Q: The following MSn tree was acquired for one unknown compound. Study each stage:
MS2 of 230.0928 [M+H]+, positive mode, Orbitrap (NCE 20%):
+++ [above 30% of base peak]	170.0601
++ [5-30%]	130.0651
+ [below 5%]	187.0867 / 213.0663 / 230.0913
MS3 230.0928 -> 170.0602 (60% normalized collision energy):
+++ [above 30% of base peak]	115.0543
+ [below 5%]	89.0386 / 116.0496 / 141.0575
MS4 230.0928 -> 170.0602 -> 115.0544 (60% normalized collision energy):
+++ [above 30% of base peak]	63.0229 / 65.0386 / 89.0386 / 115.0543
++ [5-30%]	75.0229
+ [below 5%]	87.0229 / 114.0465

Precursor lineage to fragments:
C12H12N3O2+ -(CH4N2O)-> C11H8NO+ -(C2HNO)-> C9H7+
FORMULA: C12H11N3O2
SMILES: NC1=NC(=O)C(Cc2c[nH]c3ccccc23)O1
NAME: (5R)-2-imino-5-(1H-indol-3-ylmethyl)-5H-1,3-oxazol-4-ol
